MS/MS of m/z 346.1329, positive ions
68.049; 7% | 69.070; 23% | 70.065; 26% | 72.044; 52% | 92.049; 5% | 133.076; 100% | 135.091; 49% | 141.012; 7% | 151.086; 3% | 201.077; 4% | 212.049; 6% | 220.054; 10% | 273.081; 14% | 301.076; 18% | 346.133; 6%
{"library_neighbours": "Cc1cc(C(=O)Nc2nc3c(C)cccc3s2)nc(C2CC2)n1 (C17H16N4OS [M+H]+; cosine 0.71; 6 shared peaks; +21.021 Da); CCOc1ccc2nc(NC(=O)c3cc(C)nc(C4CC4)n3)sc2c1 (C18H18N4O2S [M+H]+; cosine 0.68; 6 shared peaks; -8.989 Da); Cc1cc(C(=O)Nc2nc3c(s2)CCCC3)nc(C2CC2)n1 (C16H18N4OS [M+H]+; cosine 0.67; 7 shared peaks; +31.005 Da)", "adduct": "[M+H]+", "formula": "C16H19N5O2S", "groups": "amide; thiazole; pyrimidine", "smiles": "Cc1cc(C(=O)Nc2nc(C)c(C(=O)N(C)C)s2)nc(C2CC2)n1", "instrument": "Orbitrap ID-X", "collision_energy": "NCE 45"}
